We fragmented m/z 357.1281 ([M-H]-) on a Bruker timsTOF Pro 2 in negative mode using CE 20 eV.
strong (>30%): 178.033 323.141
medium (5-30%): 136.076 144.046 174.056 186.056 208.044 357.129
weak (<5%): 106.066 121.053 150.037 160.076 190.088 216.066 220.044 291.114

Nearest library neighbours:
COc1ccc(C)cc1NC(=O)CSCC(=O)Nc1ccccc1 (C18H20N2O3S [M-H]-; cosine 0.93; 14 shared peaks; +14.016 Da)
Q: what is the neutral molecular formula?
C19H22N2O3S
Connectivity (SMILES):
COc1ccc(C)cc1NC(=O)CSCC(=O)Nc1ccc(C)cc1
Name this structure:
N-(2-methoxy-5-methylphenyl)-2-({[(4-methylphenyl)carbamoyl]methyl}sulfanyl)acetamide
